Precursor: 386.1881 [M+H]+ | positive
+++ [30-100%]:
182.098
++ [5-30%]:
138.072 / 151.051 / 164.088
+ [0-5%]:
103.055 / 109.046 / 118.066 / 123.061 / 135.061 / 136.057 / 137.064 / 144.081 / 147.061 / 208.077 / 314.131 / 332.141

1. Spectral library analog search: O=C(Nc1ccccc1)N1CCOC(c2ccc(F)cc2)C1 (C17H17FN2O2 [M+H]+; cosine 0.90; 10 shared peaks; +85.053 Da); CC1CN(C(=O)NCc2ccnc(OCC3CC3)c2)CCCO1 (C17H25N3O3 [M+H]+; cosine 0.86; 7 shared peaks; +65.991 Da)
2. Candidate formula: C21H24FN3O3
3. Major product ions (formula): 332.141 C17H19FN3O3+, 182.098 C10H13FNO+, 164.088 C10H11FN+, 138.072 C8H9FN+, 123.061 C8H8F+
4. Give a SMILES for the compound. O=C(NCc1ccnc(OCC2CC2)c1)N1CCOC(c2ccccc2F)C1
5. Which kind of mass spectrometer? Bruker timsTOF Pro 2
6. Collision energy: 40 eV
7. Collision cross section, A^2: 196.5
